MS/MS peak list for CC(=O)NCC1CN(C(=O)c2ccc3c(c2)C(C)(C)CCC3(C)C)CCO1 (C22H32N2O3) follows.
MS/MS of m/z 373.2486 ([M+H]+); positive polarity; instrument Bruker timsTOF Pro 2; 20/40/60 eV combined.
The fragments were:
Intense, >30%: [215.1437 [C15H19O+]]
Moderate, 5-30%: [373.2489 [C22H33N2O3+], 172.1253 [C13H16+], 131.0862 [C10H11+]]
Faint, <5%: [200.1205 [C14H16O+], 145.1017 [C11H13+], 141.1028 [C7H13N2O+], 157.1019 [C12H13+]]
